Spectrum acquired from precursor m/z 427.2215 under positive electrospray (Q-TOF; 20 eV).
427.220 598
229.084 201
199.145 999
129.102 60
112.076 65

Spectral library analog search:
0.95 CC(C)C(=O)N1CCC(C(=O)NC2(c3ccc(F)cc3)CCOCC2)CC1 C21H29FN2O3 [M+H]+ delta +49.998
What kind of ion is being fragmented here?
[M+H]+
Which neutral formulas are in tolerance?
C22H29F3N2O3 (+2.8 ppm), C21H40Cl2O2S (+3.8 ppm), C17H30ClF3N6O (+4.8 ppm), C19H36ClFN2O3S (+5.4 ppm); 109 CHNOPSFCl formulas within 10 ppm
Identify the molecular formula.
C22H29F3N2O3
What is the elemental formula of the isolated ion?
C22H30F3N2O3+
Calc. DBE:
8
Proposed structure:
CC(C)C(=O)N1CCC(C(=O)NC2(c3cccc(C(F)(F)F)c3)CCOCC2)CC1
Which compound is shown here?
1-(2-methylpropanoyl)-N-{4-[3-(trifluoromethyl)phenyl]oxan-4-yl}piperidine-4-carboxamide
